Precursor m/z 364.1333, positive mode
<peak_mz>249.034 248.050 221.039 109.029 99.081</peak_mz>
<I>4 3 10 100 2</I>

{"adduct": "[M+H]+", "candidate_formulas": "C17H21N3O4S (+2.1 ppm), C9H17F4N7O4 (-4.9 ppm), C19H19F2NO4 (-6.0 ppm), C17H24ClF2NOS (+6.9 ppm), C16H20F3NO5 (-9.2 ppm); 94 CHNOPSFCl formulas within 10 ppm", "formula": "C17H21N3O4S", "fragments": "249.034 C11H9N2O3S+; 221.039 C10H9N2O2S+; 109.029 C6H5O2+", "groups": "amide; furan; thiazole", "smiles": "Cc1occc1C(=O)Nc1nc(CC(=O)NC(C)C2CCOC2)cs1", "name": "2-methyl-N-[4-({[1-(oxolan-3-yl)ethyl]carbamoyl}methyl)-1,3-thiazol-2-yl]furan-3-carboxamide", "instrument": "Bruker timsTOF Pro 2", "collision_energy": "40 eV", "ccs": "187.4"}
